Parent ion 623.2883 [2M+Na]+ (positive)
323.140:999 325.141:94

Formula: C14H24N2O3S
Instrument: Bruker timsTOF Pro 2
Collision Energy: 40 eV
Ccs: 242.4
